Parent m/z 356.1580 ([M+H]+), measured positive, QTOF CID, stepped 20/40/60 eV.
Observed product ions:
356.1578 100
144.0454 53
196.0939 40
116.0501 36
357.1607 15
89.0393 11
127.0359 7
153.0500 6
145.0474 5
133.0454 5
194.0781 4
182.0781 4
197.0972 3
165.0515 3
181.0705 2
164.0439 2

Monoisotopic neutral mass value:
355.1496
What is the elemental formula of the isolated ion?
C20H20F2N3O+
MS2 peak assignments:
196.0939 C11H12F2N+, 194.0781 C11H10F2N+, 153.0500 C9H7F2+, 144.0454 C9H6NO+, 127.0359 C7H5F2+
Peak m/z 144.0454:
C9H6NO+
To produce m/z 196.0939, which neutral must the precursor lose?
C9H8N2O
Molecular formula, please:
C20H19F2N3O
Total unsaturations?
12
Groups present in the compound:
amide, tertiary amine, nitrile, benzene ring, pyrrolidine, aryl fluoride
Structure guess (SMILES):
Cc1cc(C#N)ccc1C(=O)NC1CCN(C)C1c1ccc(F)c(F)c1
